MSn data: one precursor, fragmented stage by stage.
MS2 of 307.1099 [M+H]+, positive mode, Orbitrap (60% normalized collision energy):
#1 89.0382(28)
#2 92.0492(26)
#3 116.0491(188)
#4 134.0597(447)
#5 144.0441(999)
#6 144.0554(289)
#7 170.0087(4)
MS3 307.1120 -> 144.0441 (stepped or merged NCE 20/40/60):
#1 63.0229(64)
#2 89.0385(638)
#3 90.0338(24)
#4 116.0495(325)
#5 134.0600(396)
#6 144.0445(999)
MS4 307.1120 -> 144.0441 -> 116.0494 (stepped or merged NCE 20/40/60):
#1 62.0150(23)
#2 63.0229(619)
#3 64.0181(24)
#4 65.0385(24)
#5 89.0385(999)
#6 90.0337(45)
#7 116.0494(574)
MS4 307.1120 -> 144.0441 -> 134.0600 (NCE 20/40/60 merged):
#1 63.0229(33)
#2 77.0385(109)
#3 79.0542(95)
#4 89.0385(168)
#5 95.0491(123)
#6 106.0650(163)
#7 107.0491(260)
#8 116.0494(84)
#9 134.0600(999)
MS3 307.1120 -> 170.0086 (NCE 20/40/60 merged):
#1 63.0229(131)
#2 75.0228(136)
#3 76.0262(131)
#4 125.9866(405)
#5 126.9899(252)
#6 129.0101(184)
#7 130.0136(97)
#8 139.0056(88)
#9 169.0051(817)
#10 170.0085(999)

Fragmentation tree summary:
C15H19N2O3S+ -(C6H13NO2S)-> C9H6NO+ -(CO)-> C8H6N+
Q: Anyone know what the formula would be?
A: C15H18N2O3S
Q: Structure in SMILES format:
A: CS(=O)(=O)C1CCCN(C(=O)c2ccc3cc[nH]c3c2)C1
